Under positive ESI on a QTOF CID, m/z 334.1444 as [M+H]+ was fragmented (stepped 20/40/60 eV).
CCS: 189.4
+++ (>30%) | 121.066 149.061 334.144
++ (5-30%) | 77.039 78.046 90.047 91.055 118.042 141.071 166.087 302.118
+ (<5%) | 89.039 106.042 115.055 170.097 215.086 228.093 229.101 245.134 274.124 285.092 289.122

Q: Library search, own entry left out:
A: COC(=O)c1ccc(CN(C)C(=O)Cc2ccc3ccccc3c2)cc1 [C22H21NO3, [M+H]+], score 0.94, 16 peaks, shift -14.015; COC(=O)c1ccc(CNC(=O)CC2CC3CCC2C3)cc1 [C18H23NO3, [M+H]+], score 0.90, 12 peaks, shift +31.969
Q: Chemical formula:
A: C21H19NO3
Q: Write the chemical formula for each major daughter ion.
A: 149.061 C9H9O2+, 141.071 C11H9+, 121.066 C8H9O+
Q: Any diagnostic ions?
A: 91.055 = benzyl/tropylium, 77.039 = phenyl
Q: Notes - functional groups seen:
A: ester; amide; methoxy; benzene ring
Q: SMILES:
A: COC(=O)c1ccc(CNC(=O)Cc2ccc3ccccc3c2)cc1
Q: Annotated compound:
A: methyl 4-{[2-(naphthalen-2-yl)acetamido]methyl}benzoate
